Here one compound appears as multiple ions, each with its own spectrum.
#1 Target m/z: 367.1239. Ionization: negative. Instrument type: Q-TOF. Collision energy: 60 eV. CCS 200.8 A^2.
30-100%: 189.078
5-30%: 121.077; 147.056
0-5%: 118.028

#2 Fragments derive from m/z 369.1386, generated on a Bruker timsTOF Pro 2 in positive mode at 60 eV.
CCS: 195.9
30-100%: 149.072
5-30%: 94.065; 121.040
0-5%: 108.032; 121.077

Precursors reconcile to 368.1312 from 367.1239 as [M-H]-; 368.1313 from 369.1386 as [M+H]+.
FORMULA: C19H20N4O2S
FRAGMENTS: from the [M+H]+ precursor, 149.072 C8H9N2O+; 121.077 C7H9N2+; 121.040 C6H5N2O+
SMILES: COc1ccc(-c2nc(NC(=O)c3cnn4c3CCCC4)sc2C)cc1
